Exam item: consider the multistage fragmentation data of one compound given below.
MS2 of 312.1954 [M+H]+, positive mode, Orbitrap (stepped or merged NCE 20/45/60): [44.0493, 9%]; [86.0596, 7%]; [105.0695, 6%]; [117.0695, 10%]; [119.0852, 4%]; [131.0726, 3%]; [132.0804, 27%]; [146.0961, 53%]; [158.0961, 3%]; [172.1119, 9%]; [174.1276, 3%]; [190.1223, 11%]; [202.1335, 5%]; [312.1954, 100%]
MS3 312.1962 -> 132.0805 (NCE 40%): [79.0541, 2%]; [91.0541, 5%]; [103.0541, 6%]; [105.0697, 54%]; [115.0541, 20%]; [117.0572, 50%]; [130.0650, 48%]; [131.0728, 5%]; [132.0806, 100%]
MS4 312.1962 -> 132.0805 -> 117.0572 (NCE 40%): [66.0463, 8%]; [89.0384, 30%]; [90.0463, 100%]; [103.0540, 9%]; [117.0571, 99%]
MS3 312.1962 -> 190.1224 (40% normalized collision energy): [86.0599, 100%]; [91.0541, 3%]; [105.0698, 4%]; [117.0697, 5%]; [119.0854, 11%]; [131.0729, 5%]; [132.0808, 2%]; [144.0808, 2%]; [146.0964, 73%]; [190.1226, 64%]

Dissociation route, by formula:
C20H26NO2+ -(C11H16O2)-> C9H10N+ -(CH3)-> C8H7N+
C20H26NO2+ -(C8H10O)-> C12H16NO+
{"formula": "C20H25NO2", "smiles": "O(CC(O)CN1CCc2ccccc2C1)c1c(C)cccc1C"}
